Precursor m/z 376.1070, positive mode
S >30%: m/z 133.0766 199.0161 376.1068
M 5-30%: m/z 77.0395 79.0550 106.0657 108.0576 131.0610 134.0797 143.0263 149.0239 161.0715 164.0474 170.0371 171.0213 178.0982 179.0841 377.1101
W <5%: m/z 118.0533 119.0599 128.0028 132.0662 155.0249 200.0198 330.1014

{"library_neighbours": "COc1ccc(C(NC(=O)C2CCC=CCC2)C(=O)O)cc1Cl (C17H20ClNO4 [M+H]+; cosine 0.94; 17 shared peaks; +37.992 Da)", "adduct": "[M+H]+", "formula": "C18H18ClN3O4", "diagnostic_ions": "77.0395 = phenyl", "groups": "carboxylic acid, amide, methoxy, benzene ring, pyrimidine, aryl chloride", "name": "2-(3-chloro-4-methoxyphenyl)-2-[(5,6,7,8-tetrahydroquinazolin-6-yl)formamido]acetic acid", "smiles": "COc1ccc(C(NC(=O)C2CCc3ncncc3C2)C(=O)O)cc1Cl", "instrument": "Bruker timsTOF Pro 2", "collision_energy": "stepped 20/40/60 eV", "ccs": "187.4"}
